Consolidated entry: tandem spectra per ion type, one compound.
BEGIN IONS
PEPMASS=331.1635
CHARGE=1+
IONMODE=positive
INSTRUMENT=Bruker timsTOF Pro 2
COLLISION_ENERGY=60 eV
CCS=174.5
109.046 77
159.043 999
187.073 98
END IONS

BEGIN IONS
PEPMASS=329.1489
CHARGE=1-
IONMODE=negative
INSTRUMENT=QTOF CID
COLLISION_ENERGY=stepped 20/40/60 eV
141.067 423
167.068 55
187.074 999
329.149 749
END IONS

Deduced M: 330.1562 from 331.1635 as [M+H]+; 330.1562 from 329.1489 as [M-H]-.
Formula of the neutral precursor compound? C16H21F3N2O2
Major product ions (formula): from the [M-H]- precursor, 187.074 C10H10F3-, 167.068 C10H9F2-, 141.067 C6H9N2O2-
Structure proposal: CC(C)(CNC(=O)C(C)(C)c1cccc(C(F)(F)F)c1)C(N)=O
Proposed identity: N-(2-carbamoyl-2,2-dimethylethyl)-2-methyl-2-[3-(trifluoromethyl)phenyl]propanamide
